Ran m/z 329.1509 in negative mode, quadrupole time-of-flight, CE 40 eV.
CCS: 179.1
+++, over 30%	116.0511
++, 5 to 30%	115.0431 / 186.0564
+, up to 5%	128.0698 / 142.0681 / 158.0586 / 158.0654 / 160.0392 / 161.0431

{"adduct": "[M-H]-", "formula": "C18H22N2O4", "smiles": "CC1CN(C(=O)C(C)OC(=O)c2cc3ccccc3[nH]2)CC(C)O1"}
